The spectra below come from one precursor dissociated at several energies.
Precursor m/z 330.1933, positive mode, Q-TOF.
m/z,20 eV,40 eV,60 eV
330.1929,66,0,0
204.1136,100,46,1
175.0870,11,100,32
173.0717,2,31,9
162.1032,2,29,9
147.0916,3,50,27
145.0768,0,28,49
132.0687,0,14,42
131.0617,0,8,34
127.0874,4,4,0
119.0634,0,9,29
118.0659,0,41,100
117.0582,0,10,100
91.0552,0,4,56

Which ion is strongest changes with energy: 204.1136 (C11H14N3O+) at the low end, 118.0659 (C8H8N+) at the high end.
Adduct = [M+H]+
Fragments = 204.1136 C11H14N3O+, 175.0870 C10H11N2O+, 173.0717 C10H9N2O+, 162.1032 C9H12N3+, 147.0916 C9H11N2+, 145.0768 C9H9N2+, 132.0687 C8H8N2+, 131.0617 C8H7N2+
Formula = C17H23N5O2
Smiles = CN1C(=O)CC(NCc2nc(C(C)(C)C)no2)C1c1cccnc1
